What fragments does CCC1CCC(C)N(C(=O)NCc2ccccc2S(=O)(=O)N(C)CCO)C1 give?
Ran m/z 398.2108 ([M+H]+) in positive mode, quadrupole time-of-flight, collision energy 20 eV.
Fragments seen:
strong (>30%): 323.143 [C16H23N2O3S+] 154.123 [C9H16NO+]
medium (5-30%): 398.211 [C19H32N3O4S+] 128.144 [C8H18N+] 325.141
weak (<5%): 229.191 271.074 [C11H15N2O4S+]
